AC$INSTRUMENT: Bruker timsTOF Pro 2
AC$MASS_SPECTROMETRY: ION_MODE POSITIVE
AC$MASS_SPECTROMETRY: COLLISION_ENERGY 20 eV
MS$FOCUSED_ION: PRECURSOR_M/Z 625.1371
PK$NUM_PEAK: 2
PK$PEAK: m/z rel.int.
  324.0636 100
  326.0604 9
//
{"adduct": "[2M+Na]+", "neutral_mass": "301.0732", "formula": "C11H15N3O5S"}
